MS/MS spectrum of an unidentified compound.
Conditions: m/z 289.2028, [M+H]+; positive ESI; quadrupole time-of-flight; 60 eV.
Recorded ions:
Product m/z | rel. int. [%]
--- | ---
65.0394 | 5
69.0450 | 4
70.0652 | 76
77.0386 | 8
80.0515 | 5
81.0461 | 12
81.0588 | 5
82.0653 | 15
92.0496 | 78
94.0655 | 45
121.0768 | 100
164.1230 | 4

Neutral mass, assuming [M+H]+: 289.2028 - 1.0073 = 288.1955 Da.
Of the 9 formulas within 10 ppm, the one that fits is C16H24N4O (+1.8 ppm, RDBE 7).
Working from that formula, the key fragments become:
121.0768 C7H9N2+, loss of C9H16N2O
94.0655 C6H8N+, loss of C10H17N3O
92.0496 C6H6N+, loss of C10H19N3O
82.0653 C5H8N+, loss of C11H17N3O
81.0588 C5H7N+, loss of C11H18N3O
81.0461 C4H5N2+, loss of C12H20N2O
77.0386 C6H5+, loss of C10H20N4O
70.0652 C4H8N+, loss of C12H17N3O; pyrrolinium (proline/pyrrolidine immonium)
65.0394 C5H5+, loss of C11H20N4O
Note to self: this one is O=C(NC1CCN(Cc2cccnc2)CC1)C1CCCN1, C16H24N4O.
